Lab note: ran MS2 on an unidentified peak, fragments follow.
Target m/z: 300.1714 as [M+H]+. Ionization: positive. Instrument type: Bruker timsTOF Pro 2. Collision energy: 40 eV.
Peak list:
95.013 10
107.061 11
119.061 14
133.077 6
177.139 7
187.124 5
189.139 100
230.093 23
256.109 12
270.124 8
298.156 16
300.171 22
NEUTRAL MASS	299.1634
FORMULA	C17H21N3O2
SMILES	CC1CCN(c2ccc(CNC(=O)c3ccoc3)cn2)CC1
